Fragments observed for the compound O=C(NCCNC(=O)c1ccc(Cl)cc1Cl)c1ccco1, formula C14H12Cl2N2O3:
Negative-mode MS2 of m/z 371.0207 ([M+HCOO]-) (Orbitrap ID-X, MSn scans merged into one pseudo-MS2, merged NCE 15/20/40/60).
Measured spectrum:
+++ (>30%):
41.998 [CNO-], 179.046 [C8H7N2O3-], 325.014 [C14H11Cl2N2O3-]
++ (5-30%):
44.998, 144.962 [C6H3Cl2-]
